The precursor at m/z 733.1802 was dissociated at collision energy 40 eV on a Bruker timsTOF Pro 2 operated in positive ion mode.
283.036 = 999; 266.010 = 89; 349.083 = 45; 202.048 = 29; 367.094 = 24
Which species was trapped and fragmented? [2M+H]+. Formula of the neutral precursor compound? C14H17F3N2O4S.
